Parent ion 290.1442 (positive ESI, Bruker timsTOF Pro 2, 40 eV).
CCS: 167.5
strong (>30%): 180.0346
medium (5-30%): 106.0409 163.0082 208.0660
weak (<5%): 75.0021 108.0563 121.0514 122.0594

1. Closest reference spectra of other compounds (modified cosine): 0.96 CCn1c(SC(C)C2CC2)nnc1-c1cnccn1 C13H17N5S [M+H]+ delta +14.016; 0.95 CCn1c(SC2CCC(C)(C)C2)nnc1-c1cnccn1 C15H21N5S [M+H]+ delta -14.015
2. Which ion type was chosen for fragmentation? [M+H]+
3. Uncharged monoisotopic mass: 289.1361
4. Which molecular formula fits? C14H19N5S
5. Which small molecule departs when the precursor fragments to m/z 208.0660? C6H10
6. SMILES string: CCn1c(SC2CCC(C)C2)nnc1-c1cnccn1
7. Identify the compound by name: 2-{4-ethyl-5-[(3-methylcyclopentyl)sulfanyl]-4H-1,2,4-triazol-3-yl}pyrazine
